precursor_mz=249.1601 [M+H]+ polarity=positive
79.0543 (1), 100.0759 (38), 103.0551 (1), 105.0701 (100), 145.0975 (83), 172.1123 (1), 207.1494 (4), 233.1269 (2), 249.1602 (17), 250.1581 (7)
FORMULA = C14H20N2O2
FRAGMENTS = 207.1494 C12H19N2O+, 145.0975 C6H13N2O2+, 105.0701 C8H9+, 100.0759 C5H10NO+
SMILES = CC1CN(C(C)c2ccccc2)CC(C(N)=O)O1
INSTRUMENT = Bruker timsTOF Pro 2
COLLISION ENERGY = 20 eV
CCS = 154.2
